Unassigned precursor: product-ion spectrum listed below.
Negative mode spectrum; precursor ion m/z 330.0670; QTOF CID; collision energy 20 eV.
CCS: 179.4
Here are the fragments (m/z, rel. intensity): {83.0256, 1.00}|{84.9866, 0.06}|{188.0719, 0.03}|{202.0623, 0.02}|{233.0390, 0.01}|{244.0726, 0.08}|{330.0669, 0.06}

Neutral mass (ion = [M-H]-): 330.0670 + 1.0073 = 331.0743 Da.
Of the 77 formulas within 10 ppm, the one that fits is C14H13N5O3S (+1.1 ppm, RDBE 11).
Fragment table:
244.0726 C12H10N3O3-, loss of C2H2N2S
84.9866 C2HN2S-, loss of C12H11N3O3
83.0256 C3H3N2O-, loss of C11H9N3O2S
Each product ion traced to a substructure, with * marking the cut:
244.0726 *C(=O)NC(c1noc(C)n1)c1ccccc1OC
84.9866 *c1cnns1
83.0256 *c1noc(C)n1
Compound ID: N-[(2-methoxyphenyl)(5-methyl-1,2,4-oxadiazol-3-yl)methyl]-1,2,3-thiadiazole-5-carboxamide; molecular formula C14H13N5O3S; SMILES COc1ccccc1C(NC(=O)c1cnns1)c1noc(C)n1
